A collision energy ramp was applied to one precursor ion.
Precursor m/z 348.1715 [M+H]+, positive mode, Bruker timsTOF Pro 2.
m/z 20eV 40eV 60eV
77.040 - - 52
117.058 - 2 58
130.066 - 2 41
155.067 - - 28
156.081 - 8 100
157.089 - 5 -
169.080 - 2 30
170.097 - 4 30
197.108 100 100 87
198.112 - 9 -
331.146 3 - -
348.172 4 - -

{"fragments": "197.108 C13H13N2+, 117.058 C8H7N+, 77.040 C6H5+", "formula": "C21H21N3O2", "smiles": "NC(=O)Cc1ccccc1OCc1nn(-c2ccccc2)c2c1CCC2"}
